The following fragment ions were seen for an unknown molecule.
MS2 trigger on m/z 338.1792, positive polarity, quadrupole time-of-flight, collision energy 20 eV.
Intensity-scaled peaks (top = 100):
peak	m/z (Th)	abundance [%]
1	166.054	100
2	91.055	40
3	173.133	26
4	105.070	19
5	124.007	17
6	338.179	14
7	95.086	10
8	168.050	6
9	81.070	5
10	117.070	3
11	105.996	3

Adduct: [M+H]+
Formula: C18H27NO3S
Groups: amide, benzene ring
Smiles: CC(C)S(=O)(=O)CC(=O)NC1CCCCC1Cc1ccccc1
